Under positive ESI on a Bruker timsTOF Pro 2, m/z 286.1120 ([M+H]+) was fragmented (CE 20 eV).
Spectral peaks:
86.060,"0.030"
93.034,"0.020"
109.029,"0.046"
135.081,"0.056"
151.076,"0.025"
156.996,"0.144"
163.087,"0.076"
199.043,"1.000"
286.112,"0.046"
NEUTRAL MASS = 285.1035
PRECURSOR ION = C13H20NO4S+
FRAGMENTS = 199.043 C9H11O3S+, 156.996 C6H5O3S+, 135.081 C9H11O+, 86.060 C4H8NO+
NEUTRAL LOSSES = C4H9NO (morpholine) to 199.043
FORMULA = C13H19NO4S
RDBE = 5
GROUPS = sulfonamide; benzene ring; morpholine
SMILES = CCCOc1ccc(S(=O)(=O)N2CCOCC2)cc1
